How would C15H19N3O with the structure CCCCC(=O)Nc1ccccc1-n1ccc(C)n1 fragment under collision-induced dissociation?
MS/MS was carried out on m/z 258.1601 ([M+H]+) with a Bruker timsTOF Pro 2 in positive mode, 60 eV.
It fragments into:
(65.0395,15) [C5H5+];
(92.0502,100) [C6H6N+];
(119.0608,12);
(131.0613,28);
(132.0687,44);
(133.0765,40);
(156.0688,13) [C10H8N2+];
(157.0761,9) [C10H9N2+]
